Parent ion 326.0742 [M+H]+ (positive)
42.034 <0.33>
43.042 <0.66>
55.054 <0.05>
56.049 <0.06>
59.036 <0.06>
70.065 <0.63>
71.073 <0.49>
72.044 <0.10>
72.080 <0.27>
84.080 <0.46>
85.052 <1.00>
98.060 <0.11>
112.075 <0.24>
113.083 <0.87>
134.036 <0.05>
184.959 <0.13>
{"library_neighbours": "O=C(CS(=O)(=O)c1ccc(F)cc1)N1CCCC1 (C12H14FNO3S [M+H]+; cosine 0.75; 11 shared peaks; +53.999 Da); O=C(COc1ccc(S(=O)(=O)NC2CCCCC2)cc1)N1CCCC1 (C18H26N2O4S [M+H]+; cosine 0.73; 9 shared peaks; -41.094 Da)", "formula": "C15H20BrNO2", "precursor_ion": "C15H21BrNO2+", "smiles": "CC(C)c1ccc(OCC(=O)N2CCCC2)c(Br)c1", "instrument": "Orbitrap ID-X", "collision_energy": "NCE 60"}
